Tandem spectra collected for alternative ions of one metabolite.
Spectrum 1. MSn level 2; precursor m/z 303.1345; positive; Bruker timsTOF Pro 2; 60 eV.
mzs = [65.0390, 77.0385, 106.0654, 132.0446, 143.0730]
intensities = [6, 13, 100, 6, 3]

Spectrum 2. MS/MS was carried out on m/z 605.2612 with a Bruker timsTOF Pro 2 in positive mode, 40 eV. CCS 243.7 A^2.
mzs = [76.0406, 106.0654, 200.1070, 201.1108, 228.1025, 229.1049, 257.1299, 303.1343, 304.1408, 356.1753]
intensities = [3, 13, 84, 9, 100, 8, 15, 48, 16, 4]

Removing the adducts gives 302.1272 from 303.1345 as [M+H]+; 302.1270 from 605.2612 as [2M+H]+.
formula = C16H18N2O4
fragments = from the [2M+H]+ precursor, 303.1343 C16H19N2O4+; 257.1299 C15H17N2O2+; 228.1025 C14H14NO2+; 200.1070 C13H14NO+; 106.0654 C7H8N+
name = 2-{2-[4-(cyclopent-3-ene-1-amido)phenyl]acetamido}acetic acid
smiles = O=C(O)CNC(=O)Cc1ccc(NC(=O)C2CC=CC2)cc1
